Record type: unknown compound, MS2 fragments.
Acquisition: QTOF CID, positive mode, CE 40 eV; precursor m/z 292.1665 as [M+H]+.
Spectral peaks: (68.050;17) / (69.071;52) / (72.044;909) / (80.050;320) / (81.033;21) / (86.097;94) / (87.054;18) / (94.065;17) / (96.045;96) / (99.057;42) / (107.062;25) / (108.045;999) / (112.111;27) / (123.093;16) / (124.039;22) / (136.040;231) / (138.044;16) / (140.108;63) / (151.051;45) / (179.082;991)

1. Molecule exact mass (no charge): 291.1583
2. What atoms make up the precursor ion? C15H22N3O3+
3. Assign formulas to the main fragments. 179.082 C9H11N2O2+; 136.040 C7H6NO2+; 108.045 C6H6NO+; 80.050 C5H6N+; 72.044 C3H6NO+
4. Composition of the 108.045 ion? C6H6NO+
5. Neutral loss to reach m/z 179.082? C6H11NO
6. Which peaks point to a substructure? 86.097 = leucine/isoleucine immonium
7. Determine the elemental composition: C15H21N3O3
8. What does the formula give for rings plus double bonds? 7
9. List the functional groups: amide, lactam, piperazine
10. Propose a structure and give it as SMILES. CC(C)CC1C(=O)NCCN1C(=O)c1cc(C2CC2)no1
